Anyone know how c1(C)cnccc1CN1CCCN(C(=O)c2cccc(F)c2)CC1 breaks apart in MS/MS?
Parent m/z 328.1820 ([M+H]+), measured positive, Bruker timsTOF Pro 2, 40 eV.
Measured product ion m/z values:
above 30% of base peak: 94.0656, 106.0656, 123.0244, 192.0822. 5-30%: 95.0295, 147.0920, 166.0663, 180.0822. below 5%: 77.0390, 120.0813, 130.0652, 161.1079.
